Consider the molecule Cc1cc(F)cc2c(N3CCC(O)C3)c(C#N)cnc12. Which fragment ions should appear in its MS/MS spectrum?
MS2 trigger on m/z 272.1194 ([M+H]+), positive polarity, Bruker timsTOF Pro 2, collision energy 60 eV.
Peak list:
strong (>30%): 161.0615 172.0433 [C10H5FN2+] 186.0595 [C11H7FN2+] 187.0651 [C11H8FN2+] 199.0539 213.0705 214.0779 [C12H9FN3+]
medium (5-30%): 185.0515 [C11H6FN2+]
CCS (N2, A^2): 162.0
